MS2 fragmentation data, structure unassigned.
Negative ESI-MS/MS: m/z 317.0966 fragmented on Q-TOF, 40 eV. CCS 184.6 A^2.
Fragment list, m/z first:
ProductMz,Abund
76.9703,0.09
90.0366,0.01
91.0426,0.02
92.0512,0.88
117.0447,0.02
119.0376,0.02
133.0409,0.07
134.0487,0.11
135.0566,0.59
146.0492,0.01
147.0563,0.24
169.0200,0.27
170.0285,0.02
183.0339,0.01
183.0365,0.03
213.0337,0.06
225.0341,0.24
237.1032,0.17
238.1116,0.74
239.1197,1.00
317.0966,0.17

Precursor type [M-H]-; M(neutral) = 317.0966 + 1.0073 = 318.1039 Da.
Within 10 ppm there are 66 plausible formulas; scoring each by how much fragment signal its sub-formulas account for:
C16H18N2O3S +0.2 ppm, 99%
C13H19FN2O4S -3.4 ppm, 95%
C10H19N6O2PS +3.4 ppm, 76%
C13H16F2N2O5 +3.6 ppm, 71%
C9H15FN8O2S +5.0 ppm, 61%
Taking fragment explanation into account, C16H18N2O3S ranks highest (+0.2 ppm; RDBE 9).
Given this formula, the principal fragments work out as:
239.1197 C15H15N2O-, loss of CH2O2S
238.1116 C15H14N2O-, loss of CH3O2S
169.0200 C7H7NO2S-, loss of C9H10NO
135.0566 C7H7N2O-, loss of C9H10O2S
92.0512 C6H6N-, loss of C10H11NO3S
Cleavage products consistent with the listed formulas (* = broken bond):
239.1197 *Nc1ccc(C(=O)NCCc2ccccc2)cc1
238.1116 *Nc1ccc(C(=O)NCCc2ccccc2)cc1
169.0200 *c1ccc(NS(C)(=O)=O)cc1
135.0566 *NC(=O)c1ccc(N*)cc1
Structure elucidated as CS(=O)(=O)Nc1ccc(C(=O)NCCc2ccccc2)cc1; its formula is C16H18N2O3S.
